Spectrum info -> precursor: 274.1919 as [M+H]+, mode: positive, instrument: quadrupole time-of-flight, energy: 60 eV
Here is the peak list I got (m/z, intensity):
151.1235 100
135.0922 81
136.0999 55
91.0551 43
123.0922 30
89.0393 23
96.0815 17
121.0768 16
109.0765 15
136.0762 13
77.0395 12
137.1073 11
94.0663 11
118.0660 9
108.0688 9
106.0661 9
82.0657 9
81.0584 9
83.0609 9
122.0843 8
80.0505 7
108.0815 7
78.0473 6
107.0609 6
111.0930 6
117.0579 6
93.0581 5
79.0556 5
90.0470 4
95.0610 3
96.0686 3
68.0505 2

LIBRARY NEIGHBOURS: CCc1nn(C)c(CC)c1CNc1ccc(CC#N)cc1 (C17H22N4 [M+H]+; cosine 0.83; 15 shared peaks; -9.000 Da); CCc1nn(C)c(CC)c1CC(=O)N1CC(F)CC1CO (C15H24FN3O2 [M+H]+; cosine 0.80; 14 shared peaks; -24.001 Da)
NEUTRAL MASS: 273.1841
FORMULA: C16H23N3O
FRAGMENTS: 151.1235 C9H15N2+, 136.0999 C8H12N2+, 135.0922 C8H11N2+
SMILES: CCc1nn(C)c(CC)c1CNc1cccc(CO)c1
